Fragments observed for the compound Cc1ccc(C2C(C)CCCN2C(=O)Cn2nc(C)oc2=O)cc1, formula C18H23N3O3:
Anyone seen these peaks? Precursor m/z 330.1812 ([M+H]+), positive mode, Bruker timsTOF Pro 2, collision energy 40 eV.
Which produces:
79.0546=6.4 (C6H7+)
81.0702=4.8 (C6H9+)
91.0544=5.8 (C7H7+)
105.0702=100.0 (C8H9+)
113.0348=11.4 (C4H5N2O2+)
119.0858=18.4 (C9H11+)
131.0859=48.0 (C10H11+)
145.1011=6.4 (C11H13+)
CCS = 179.1
